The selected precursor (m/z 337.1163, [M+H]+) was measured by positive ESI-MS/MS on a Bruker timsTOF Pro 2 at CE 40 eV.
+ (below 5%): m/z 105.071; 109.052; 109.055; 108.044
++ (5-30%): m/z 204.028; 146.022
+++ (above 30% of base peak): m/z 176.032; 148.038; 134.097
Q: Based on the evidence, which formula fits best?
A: C17H15F3N2O2
Q: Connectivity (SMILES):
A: O=C(Cn1cc(C(F)(F)F)ccc1=O)N1CCc2ccccc2C1
